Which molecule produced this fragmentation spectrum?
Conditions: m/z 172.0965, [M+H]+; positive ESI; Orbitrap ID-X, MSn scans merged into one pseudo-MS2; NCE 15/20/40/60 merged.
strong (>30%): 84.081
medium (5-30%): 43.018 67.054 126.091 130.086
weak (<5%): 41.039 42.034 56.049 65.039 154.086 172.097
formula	C8H13NO3
smiles	C1(NC(C)=O)(C(=O)O)CCCC1
name	1-acetamidocyclopentane-1-carboxylic acid
